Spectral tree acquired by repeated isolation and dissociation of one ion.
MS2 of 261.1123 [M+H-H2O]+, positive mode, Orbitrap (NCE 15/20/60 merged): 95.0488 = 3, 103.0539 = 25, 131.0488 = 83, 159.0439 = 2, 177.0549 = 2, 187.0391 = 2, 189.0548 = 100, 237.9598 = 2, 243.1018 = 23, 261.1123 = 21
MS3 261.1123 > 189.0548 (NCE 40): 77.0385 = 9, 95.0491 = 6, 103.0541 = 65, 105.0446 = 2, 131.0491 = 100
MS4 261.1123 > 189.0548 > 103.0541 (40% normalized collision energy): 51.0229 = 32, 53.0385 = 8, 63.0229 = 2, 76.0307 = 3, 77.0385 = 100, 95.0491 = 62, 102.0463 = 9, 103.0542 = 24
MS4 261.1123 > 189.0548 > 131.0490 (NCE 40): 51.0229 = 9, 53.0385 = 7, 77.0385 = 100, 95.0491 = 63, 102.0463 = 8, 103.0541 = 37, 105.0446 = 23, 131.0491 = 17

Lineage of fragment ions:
C15H17O4+ -(C4H8O)-> C11H9O3+ -(C3H2O3)-> C8H7+
C15H17O4+ -(C4H8O)-> C11H9O3+ -(C2H2O2)-> C9H7O+
Give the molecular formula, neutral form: C15H18O5. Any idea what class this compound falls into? Coumarins and derivatives. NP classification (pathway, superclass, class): Shikimates and Phenylpropanoids > Coumarins > Simple coumarins. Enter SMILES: C(O)(Cc1c(OC)ccc2ccc(=O)oc12)C(C)(C)O. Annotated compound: Meranzin.
